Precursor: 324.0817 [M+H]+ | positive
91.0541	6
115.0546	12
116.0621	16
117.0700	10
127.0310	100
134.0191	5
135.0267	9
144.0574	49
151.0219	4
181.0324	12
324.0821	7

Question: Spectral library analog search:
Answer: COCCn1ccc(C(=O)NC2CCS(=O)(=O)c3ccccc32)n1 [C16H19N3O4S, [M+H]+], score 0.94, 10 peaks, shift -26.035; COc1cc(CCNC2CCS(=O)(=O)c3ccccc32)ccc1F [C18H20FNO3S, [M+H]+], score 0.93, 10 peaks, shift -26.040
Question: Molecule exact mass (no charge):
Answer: 323.0740
Question: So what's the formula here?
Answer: C14H14FN3O3S
Question: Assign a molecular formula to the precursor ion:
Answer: C14H15FN3O3S+
Question: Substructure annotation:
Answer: amide, sulfone, benzene ring, pyrazole, aryl fluoride
Question: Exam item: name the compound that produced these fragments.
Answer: N-(1,1-dioxo-3,4-dihydro-2H-1lambda6-benzothiopyran-4-yl)-4-fluoro-5-methyl-1H-pyrazole-3-carboxamide
Question: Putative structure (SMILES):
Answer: c1cccc2c1S(=O)(=O)CCC2NC(=O)c1n[nH]c(C)c1F
Question: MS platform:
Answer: Bruker timsTOF Pro 2
Question: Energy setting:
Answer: stepped 20/40/60 eV
Question: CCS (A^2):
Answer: 169.2
